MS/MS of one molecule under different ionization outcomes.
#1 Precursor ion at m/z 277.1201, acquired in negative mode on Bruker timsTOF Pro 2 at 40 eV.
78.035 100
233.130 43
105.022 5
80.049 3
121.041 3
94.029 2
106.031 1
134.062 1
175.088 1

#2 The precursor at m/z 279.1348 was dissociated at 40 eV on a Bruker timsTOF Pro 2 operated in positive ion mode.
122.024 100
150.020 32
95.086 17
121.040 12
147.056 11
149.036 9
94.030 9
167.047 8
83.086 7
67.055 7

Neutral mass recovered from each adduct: 278.1274 from 277.1201 as [M-H]-; 278.1275 from 279.1348 as [M+H]+.
1. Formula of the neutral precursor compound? C14H18N2O4
2. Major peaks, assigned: from the [M+H]+ precursor, 150.020 C7H4NO3+, 147.056 C8H7N2O+, 122.024 C6H4NO2+, 121.040 C6H5N2O+, 95.086 C7H11+
3. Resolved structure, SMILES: CC1(C)CC(NC(=O)c2cccc(C(=O)O)n2)CCO1
4. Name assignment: 6-[(2,2-dimethyloxan-4-yl)carbamoyl]pyridine-2-carboxylic acid
